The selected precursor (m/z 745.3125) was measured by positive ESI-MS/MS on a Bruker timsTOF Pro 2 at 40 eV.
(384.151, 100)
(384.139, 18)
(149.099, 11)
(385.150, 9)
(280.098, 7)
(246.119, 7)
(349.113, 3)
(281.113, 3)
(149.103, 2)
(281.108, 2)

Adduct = [2M+Na]+
Formula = C16H22F3N3O3
Rdbe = 6
Smiles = N1(C(=O)Nc2cnc(C(F)(F)F)cc2OC)CCOCC1CC(C)C
